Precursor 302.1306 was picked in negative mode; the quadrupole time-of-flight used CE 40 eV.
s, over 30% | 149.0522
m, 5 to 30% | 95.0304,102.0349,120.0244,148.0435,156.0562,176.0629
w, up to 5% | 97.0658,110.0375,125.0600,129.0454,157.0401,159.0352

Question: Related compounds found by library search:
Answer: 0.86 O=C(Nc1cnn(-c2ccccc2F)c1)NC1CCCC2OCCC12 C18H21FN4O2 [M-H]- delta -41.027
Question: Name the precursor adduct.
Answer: [M-H]-
Question: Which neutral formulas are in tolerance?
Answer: C16H18FN3O2 (-1.4 ppm), C10H24Cl2FN5 (-4.6 ppm), C14H23FNO3P (-6.9 ppm), C15H23ClFNO2 (-7.5 ppm), C16H21N3OS (-8.8 ppm); 28 CHNOPSFCl formulas within 10 ppm
Question: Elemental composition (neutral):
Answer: C16H18FN3O2
Question: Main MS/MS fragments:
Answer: 176.0629 C9H7FN3-; 159.0352 C9H4FN2-; 156.0562 C9H6N3-; 95.0304 C6H4F-
Question: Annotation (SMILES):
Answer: CC(O)(C(=O)Nc1cnn(-c2ccccc2F)c1)C1CCC1
Question: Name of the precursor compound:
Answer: 2-cyclobutyl-N-[1-(2-fluorophenyl)-1H-pyrazol-4-yl]-2-hydroxypropanamide
